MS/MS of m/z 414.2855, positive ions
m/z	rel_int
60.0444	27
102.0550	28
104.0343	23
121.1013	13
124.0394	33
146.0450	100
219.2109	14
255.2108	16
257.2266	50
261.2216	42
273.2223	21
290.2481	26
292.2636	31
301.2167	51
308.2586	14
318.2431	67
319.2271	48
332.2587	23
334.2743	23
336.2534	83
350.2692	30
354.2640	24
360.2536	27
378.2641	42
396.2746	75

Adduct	[M+H-H2O]+
Candidate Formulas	C23H45NO2S2 (-0.9 ppm), C22H41NO7 (+1.1 ppm), C15H39ClFN9O2 (-2.6 ppm), C18H40F3N5OS (-4.1 ppm); 17 CHNOPSFCl formulas within 5 ppm
Formula	C22H41NO7
Smiles	CCCCCCC(O)CCCCCCC=CC(O)C(OC(C)=O)C(O)C(N)C(=O)O
Name	Fumifungin
Instrument	Orbitrap ID-X
Collision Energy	NCE 20%
